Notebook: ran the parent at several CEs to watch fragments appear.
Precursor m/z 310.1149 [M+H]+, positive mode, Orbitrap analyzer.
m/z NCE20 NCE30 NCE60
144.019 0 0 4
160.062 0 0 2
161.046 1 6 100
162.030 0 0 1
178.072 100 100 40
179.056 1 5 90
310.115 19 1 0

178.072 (C7H8N5O+) dominates at low energy and 161.046 (C7H5N4O+) at high energy.
Note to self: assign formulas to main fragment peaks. 178.072 C7H8N5O+; 161.046 C7H5N4O+
Give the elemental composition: C12H15N5O5
Compound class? Nucleosides, nucleotides, and analogues / Pyrrolopyrimidine nucleosides and nucleotides
Structure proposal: C(N)(=O)c1cn(C2OC(CO)C(O)C2O)c2ncnc(N)c12
Any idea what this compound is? sangivamycin
Source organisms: Streptomyces sparsogenes
